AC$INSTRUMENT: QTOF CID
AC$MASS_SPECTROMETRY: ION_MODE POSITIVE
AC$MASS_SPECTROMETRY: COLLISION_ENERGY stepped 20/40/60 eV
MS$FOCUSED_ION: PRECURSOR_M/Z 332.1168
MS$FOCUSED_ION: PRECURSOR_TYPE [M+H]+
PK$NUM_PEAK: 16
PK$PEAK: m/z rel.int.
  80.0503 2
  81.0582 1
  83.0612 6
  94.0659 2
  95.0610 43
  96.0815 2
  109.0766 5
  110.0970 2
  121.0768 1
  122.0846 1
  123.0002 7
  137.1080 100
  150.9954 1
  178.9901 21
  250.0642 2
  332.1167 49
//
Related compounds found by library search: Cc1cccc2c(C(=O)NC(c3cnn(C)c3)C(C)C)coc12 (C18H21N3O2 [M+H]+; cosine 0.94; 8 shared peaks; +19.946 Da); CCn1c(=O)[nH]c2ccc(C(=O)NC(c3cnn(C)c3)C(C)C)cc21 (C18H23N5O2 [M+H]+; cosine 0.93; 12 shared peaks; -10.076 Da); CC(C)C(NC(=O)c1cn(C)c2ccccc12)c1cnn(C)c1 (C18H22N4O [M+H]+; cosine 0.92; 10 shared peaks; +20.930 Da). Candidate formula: C17H18ClN3O2. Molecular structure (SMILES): CC(C)C(NC(=O)c1c(Cl)oc2ccccc12)c1cnn(C)c1.
